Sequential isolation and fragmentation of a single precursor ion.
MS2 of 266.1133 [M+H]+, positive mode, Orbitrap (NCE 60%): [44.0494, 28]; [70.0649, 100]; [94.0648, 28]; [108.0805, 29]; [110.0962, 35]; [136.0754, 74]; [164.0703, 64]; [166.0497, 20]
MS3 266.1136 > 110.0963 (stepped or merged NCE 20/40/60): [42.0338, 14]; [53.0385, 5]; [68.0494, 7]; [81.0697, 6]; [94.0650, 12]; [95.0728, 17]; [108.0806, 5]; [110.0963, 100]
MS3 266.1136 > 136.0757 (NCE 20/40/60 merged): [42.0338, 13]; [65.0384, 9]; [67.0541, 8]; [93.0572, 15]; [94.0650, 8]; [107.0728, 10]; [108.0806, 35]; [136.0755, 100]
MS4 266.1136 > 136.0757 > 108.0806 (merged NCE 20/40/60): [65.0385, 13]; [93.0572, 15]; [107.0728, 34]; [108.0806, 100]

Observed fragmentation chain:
C12H16N3O4+ -(C5H4N2O4)-> C7H12N+
C12H16N3O4+ -(C4H6N2O3)-> C8H10NO+ -(CO)-> C7H10N+
FORMULA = C12H15N3O4
SMILES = CN1CCC2(CC1)C1C(=O)NC(=O)C2C(=O)NC1=O
